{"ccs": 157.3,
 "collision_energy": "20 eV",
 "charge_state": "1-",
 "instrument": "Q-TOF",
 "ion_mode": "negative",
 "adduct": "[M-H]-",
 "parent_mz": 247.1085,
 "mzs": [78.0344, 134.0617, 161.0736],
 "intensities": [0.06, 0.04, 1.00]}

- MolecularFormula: C13H16N2O3
- Note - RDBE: 7
- Which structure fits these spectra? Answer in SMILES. CC(CN(C(=O)c1cccnc1)C1CC1)C(=O)O
- Best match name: 3-[N-cyclopropyl-1-(pyridin-3-yl)formamido]-2-methylpropanoic acid
